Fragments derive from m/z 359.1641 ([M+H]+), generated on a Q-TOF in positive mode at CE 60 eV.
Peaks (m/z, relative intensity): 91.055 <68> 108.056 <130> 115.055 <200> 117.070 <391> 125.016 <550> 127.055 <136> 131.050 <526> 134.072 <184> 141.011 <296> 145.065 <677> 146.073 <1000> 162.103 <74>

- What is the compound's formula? C19H23ClN4O
- Putative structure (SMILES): C1COc2c(Cl)cccc2C(NC2CCN(c3ncccn3)CC2)C1
